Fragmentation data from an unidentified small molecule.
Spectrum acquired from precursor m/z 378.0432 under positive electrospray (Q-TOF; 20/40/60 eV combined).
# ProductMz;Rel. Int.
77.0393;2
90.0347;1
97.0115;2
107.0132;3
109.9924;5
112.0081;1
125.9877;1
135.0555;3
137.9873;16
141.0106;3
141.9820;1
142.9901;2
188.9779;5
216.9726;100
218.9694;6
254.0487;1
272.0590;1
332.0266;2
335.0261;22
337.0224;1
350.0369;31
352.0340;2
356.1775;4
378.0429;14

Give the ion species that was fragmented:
[M+H]+
What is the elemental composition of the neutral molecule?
C15H12ClN5O3S
What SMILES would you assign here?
CS(=O)(=O)c1ccc(Cl)c(C(=O)Nc2cccc(-c3nnn[nH]3)c2)c1
